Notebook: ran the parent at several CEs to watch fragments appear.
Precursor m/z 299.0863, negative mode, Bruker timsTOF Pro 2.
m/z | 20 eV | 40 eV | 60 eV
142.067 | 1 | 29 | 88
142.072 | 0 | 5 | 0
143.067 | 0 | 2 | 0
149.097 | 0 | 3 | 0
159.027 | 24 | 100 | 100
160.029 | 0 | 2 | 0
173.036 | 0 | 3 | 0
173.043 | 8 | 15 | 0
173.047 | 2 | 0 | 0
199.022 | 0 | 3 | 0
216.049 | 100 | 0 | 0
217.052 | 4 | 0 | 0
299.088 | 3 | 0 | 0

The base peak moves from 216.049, C12H10NOS-, at the lowest energy to 159.027, C10H7S-, at the highest.
How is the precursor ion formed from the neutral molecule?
[M-H]-
Annotate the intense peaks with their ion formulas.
216.049 C12H10NOS-, 173.043 C11H9S-, 159.027 C10H7S-
Formula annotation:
C16H16N2O2S
Write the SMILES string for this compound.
C=CCNC(=O)NC(=O)CSc1ccc2ccccc2c1
